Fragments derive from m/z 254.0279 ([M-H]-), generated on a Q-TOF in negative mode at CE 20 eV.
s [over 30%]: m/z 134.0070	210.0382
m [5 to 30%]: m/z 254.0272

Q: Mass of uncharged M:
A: 255.0354
Q: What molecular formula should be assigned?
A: C14H9NO2S
Q: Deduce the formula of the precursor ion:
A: C14H8NO2S-
Q: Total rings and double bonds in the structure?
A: 11
Q: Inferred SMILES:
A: N#Cc1ccccc1Sc1ccc(C(=O)O)cc1
